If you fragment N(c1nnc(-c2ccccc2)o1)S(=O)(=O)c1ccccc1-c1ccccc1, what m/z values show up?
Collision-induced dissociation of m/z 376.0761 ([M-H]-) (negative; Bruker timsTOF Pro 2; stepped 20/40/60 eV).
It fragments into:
large, over 30%: 153.071 [C12H9-], 217.033 [C12H9O2S-], 257.039, 376.077 [C20H14N3O3S-]. medium, 5 to 30%: 159.044. small, up to 5%: 103.968, 193.077.
